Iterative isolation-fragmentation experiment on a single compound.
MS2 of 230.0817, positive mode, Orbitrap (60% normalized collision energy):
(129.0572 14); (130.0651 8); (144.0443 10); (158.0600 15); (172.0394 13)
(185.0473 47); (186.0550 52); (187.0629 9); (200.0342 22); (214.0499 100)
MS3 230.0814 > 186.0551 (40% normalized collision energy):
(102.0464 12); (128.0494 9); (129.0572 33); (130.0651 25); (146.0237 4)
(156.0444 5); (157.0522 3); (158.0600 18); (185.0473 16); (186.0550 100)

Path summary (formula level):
C13H12NO3+ -(C2H4O)-> C11H8NO2+
Adduct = [M+H]+
Formula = C13H11NO3
Name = Pteleine
Smiles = COc1ccc2nc3occc3c(OC)c2c1
